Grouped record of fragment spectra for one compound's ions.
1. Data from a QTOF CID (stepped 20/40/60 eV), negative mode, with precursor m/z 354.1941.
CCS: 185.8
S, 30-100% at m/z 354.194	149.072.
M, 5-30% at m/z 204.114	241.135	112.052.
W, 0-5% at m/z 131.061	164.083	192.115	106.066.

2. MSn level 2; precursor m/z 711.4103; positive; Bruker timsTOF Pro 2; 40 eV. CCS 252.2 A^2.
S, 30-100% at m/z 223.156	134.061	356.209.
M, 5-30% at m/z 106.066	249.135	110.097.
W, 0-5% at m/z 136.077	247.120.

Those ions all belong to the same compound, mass 355.2014 from 354.1941 as [M-H]-; 355.2015 from 711.4103 as [2M+H]+.
Formula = C19H25N5O2
Fragments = from the [2M+H]+ precursor, 356.209 C19H26N5O2+; 249.135 C12H17N4O2+; 223.156 C11H19N4O+; 134.061 C8H8NO+; 106.066 C7H8N+
Smiles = CCn1c(C2C(C3CC3)CCN2C(=O)c2[nH]ccc2C2CC2)n[nH]c1=O
